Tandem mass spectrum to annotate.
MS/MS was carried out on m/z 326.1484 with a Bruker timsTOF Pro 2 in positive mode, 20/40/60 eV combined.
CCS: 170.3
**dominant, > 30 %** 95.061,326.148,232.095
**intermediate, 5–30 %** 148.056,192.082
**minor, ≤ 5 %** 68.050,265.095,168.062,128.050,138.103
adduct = [M+H]+
formula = C16H18F3N3O
smiles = Cc1c[nH]nc1CN1CCOC(c2ccccc2C(F)(F)F)C1
name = 4-[(4-methyl-1H-pyrazol-3-yl)methyl]-2-[2-(trifluoromethyl)phenyl]morpholine
